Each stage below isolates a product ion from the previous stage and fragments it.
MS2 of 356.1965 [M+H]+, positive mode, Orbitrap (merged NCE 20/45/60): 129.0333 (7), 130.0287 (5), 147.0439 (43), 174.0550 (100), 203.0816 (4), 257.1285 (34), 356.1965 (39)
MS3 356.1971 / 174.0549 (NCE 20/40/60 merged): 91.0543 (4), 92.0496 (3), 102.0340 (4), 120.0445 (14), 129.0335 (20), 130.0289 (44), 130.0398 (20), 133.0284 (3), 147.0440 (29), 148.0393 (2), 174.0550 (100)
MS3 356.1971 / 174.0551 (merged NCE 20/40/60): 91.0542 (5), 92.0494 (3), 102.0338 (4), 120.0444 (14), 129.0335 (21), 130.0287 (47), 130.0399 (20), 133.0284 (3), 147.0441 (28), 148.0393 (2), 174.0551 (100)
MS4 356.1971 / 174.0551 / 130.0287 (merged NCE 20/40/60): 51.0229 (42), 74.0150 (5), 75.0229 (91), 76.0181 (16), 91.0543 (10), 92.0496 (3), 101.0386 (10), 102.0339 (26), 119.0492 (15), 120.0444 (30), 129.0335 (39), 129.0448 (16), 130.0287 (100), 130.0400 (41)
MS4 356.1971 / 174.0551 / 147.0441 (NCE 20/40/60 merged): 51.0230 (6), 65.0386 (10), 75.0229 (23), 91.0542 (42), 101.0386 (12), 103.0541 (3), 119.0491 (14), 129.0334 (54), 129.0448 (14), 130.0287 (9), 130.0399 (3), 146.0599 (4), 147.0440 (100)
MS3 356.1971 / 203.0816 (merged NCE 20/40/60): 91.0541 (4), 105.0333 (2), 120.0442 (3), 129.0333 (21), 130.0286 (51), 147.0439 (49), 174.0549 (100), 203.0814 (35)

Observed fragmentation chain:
C20H26N3O3+, minus C10H18N2O gives C10H8NO2+, minus C2H4O gives C8H4NO+
C20H26N3O3+, minus C10H18N2O gives C10H8NO2+, minus CHN gives C9H7O2+
C20H26N3O3+, minus C9H15NO gives C11H11N2O2+
Deduce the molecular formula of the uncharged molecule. C20H25N3O3. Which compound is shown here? 2-(2-{2-oxo-[1,3'-bipiperidin]-1'-yl}ethyl)-2,3-dihydro-1H-isoindole-1,3-dione. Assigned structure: N1(CCN2C(=O)c3ccccc3C2=O)CCCC(N2CCCCC2=O)C1.
